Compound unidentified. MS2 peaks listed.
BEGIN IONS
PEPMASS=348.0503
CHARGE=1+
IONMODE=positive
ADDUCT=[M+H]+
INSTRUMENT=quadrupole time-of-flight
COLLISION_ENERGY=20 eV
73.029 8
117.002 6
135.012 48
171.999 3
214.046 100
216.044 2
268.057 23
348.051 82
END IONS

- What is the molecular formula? C14H18ClNO3S2
- Output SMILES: CC1CCN(C(=O)CCS(C)(=O)=O)c2cc(Cl)ccc2S1
